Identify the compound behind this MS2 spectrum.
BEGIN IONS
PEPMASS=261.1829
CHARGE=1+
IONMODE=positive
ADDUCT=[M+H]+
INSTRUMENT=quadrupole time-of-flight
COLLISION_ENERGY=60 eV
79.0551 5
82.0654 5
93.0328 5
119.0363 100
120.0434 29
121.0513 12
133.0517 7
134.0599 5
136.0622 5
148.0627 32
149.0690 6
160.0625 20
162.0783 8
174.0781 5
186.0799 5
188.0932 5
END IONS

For [M+H]+ the neutral molecule weighs 261.1829 - 1.0073 = 260.1756.
6 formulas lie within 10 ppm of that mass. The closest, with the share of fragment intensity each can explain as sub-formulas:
C15H23F3 +1.7 ppm, 2%
C10H21FN6O -1.8 ppm, 4%
C13H20N6 +2.6 ppm, 96%
C17H24O2 -7.7 ppm, 2%
C12H24N2O4 +7.7 ppm, 9%
Best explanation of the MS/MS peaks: C13H20N6 (+2.6 ppm, RDBE 7).
Given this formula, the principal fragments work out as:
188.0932 C9H10N5+, loss of C4H11N
162.0783 C7H8N5+, loss of C6H13N
160.0625 C7H6N5+, loss of C6H15N
148.0627 C6H6N5+, loss of C7H15N
133.0517 C6H5N4+, loss of C7H16N2
121.0513 C5H5N4+, loss of C8H16N2
119.0363 C5H3N4+, loss of C8H18N2
82.0654 C5H8N+, loss of C8H13N5
79.0551 C6H7+, loss of C7H14N6
Annotation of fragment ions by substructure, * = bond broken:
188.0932 *CCN(CC*)c1ncnc2[nH]ncc12
121.0513 *c1ncnc2[nH]ncc12
119.0363 *c1ncnc2[nH]ncc12
82.0654 *C1CCN(*)CC1
Confirmed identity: dimethyl[(1-{1H-pyrazolo[3,4-d]pyrimidin-4-yl}piperidin-4-yl)methyl]amine, C13H20N6, CN(C)CC1CCN(c2ncnc3[nH]ncc23)CC1
